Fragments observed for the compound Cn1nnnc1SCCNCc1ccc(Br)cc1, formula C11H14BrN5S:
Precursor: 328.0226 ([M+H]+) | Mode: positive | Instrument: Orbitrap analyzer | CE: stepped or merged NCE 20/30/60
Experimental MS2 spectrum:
44.0494 7 C2H6N+
90.0461 6 C7H6+
168.9647 100 C7H6Br+
212.0071 20 C9H11BrN+
243.9791 17 C9H11BrNS+
284.9808 2
328.0228 6 C11H15BrN5S+
